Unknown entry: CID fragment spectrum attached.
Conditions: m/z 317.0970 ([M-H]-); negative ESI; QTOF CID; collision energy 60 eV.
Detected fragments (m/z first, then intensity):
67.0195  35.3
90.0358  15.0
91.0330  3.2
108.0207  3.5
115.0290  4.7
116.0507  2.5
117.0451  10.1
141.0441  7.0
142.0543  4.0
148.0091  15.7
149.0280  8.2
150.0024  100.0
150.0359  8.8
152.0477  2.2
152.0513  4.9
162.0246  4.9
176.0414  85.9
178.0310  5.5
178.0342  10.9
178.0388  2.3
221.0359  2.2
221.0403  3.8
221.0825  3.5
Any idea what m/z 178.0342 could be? C9H8NOS-. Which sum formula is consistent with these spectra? C16H18N2O3S. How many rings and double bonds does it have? 9. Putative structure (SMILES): CCNC(=O)c1c(NC(=O)c2ccco2)sc2c1CCCC2.
